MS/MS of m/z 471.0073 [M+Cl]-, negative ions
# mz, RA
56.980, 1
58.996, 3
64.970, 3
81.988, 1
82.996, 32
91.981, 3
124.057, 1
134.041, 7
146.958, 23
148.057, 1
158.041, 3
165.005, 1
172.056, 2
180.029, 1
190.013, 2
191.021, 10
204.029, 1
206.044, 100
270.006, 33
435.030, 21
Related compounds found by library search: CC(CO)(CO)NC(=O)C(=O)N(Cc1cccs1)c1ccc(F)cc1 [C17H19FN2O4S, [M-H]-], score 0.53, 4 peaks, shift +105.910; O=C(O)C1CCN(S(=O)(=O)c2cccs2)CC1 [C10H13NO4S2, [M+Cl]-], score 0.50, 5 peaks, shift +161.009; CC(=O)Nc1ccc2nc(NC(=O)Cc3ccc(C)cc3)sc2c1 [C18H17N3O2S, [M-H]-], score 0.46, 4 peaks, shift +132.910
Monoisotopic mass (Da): 436.0385
Anyone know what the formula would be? C19H17FN2O3S3
Putative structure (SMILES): c1cc(S(=O)(=O)N(C)c2ccc(F)cc2)c(C(=O)Nc2cccc(SC)c2)s1
Instrument: Orbitrap ID-X, MSn scans merged into one pseudo-MS2
CE: merged NCE 15/20/40/60
